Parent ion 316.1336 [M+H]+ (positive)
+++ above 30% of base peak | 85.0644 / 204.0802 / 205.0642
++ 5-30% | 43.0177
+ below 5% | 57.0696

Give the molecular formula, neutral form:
C13H21N3O4S
Write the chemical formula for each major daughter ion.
204.0802 C7H14N3O2S+; 85.0644 C5H9O+; 43.0177 C2H3O+
Structurally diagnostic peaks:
57.0696 = butyl cation
Putative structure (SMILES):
CC(C)c1nc(S(=O)(=O)NC(=O)C2OCCC2C)cn1C
Can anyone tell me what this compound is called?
rac-(2R,3S)-3-methyl-N-{[1-methyl-2-(propan-2-yl)-1H-imidazol-4-yl]sulfonyl}oxolane-2-carboxamide
Which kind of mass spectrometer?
Orbitrap ID-X
Collision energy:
30% (normalized)
